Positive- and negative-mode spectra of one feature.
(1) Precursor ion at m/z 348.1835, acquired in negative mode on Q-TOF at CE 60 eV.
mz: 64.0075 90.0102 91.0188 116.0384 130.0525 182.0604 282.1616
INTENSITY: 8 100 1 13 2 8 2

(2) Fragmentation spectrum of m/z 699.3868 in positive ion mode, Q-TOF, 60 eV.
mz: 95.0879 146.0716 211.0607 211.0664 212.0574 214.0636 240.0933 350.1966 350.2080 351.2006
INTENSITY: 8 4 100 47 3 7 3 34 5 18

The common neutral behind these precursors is 349.1908 from 348.1835 as [M-H]-; 349.1898 from 699.3868 as [2M+H]+.
Which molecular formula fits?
C20H23N5O
Exercise: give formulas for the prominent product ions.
from the [M-H]- precursor, 90.0102 C4N3-, 64.0075 C3N2-
Give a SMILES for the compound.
c1cc(C(=O)N2CCCC2C2CCCC2)ccc1-n1ncc(C#N)c1N
